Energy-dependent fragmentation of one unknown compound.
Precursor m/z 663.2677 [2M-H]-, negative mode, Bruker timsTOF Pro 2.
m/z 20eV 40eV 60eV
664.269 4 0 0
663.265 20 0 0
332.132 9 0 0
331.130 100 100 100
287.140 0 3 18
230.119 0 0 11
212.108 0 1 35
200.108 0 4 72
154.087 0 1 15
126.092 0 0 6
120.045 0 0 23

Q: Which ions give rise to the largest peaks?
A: 331.130 C17H19N2O5-, 287.140 C16H19N2O3-, 230.119 C14H16NO2-, 212.108 C14H14NO-, 200.108 C13H14NO-, 154.087 C8H12NO2-, 120.045 C7H6NO-
Q: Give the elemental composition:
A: C17H20N2O5
Q: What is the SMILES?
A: CNC(=O)C12CCOCC1CN(C(=O)c1cccc(C(=O)O)c1)C2
